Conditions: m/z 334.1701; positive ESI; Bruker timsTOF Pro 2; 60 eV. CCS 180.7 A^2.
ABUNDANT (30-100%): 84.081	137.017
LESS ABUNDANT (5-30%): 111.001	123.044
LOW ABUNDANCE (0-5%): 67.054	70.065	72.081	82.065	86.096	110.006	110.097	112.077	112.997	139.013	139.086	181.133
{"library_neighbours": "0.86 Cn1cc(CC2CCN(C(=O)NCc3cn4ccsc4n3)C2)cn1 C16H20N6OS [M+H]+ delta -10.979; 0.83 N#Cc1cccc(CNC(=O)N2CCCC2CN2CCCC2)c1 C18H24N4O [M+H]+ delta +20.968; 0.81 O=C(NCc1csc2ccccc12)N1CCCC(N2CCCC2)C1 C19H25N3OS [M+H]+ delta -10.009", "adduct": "[M+H]+", "neutral_mass": "333.1623", "formula": "C16H23N5OS", "groups": "tertiary amine; urea; pyrrolidine; imidazole; thiazole", "smiles": "n1c(CNC(=O)N2CCCC2CN2CCCC2)cn2ccsc12"}
